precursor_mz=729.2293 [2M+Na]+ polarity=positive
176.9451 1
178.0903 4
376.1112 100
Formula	C16H20FN3O3S
Rdbe	8
Instrument	Bruker timsTOF Pro 2
Collision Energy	40 eV
Ccs	241.2
